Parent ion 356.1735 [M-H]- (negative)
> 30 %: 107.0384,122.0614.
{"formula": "C18H23N5O3", "precursor_ion": "C18H22N5O3-", "fragments": "122.0614 C7H8NO-", "smiles": "COc1cccc(CC(=O)NC2CCC(=O)N(C)C2c2ccnn2C)n1", "instrument": "Bruker timsTOF Pro 2", "collision_energy": "40 eV", "ccs": "187.4"}
